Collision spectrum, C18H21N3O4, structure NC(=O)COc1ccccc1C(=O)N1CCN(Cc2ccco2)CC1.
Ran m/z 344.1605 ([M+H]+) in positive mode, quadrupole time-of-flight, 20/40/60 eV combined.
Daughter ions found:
81.035   80
93.035   6
121.029   88
150.056   10
167.119   10
178.051   18
219.114   2
247.109   5
262.119   7
299.140   4
327.136   2
344.161   100
